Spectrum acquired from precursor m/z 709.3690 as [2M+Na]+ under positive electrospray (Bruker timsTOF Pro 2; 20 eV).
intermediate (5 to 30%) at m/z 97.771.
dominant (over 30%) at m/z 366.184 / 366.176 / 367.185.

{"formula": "C19H25N3O3"}
